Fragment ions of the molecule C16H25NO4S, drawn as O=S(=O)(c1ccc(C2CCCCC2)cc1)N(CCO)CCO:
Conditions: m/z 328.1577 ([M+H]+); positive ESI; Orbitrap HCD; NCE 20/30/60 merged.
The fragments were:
328.1576   39 = C16H26NO4S+
310.1472   63 = C16H24NO3S+
223.0789   11 = C12H15O2S+
91.0538   33 = C7H7+
88.0755   100 = C4H10NO+
70.0649   45 = C4H8N+
44.0493   10 = C2H6N+
